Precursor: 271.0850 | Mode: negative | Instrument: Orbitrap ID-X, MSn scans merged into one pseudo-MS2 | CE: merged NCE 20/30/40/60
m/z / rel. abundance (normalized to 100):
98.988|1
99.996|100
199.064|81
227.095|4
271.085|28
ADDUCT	[M-H]-
FORMULA	C12H17ClN2O3
SMILES	CCn1cc(Cl)cc1C(=O)NC(C(=O)O)C(C)C
